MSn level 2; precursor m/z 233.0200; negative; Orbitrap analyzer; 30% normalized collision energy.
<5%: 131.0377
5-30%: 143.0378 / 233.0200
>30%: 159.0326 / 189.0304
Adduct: [M-H]-
Formula: C10H6N2O5
Fragments: 189.0304 C9H5N2O3-, 159.0326 C9H5NO2-, 143.0378 C9H5NO-
Smiles: O=C(O)c1c[nH]c2c([N+](=O)[O-])cccc2c1=O
